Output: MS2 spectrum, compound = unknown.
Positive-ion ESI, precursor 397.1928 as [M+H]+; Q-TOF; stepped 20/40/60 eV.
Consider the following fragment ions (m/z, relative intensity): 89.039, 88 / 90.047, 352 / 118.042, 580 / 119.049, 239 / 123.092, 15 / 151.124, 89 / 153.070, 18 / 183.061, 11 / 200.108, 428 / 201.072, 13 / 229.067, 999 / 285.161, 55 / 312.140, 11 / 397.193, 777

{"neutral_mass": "396.1849", "precursor_ion": "C23H26FN2O3+", "fragments": "229.067 C14H10FO2+, 119.049 C8H7O+, 118.042 C8H6O+, 90.047 C7H6+, 89.039 C7H5+", "formula": "C23H25FN2O3", "rdbe": "12", "groups": "amide, lactam, benzene ring, piperidine, aryl fluoride", "smiles": "C1CN(C(=O)c2cccc(COc3cccc(F)c3)c2)CCC1N1CCCC1=O"}
